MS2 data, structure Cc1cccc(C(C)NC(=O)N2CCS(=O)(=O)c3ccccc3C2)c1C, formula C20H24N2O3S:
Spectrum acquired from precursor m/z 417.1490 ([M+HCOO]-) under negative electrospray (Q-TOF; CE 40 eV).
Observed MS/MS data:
130.0661 (94) (C9H8N-)
132.0823 (922) (C9H10N-)
141.0013 (20) (C6H5O2S-)
196.0437 (1000) (C9H10NO2S-)
CCS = 194.7
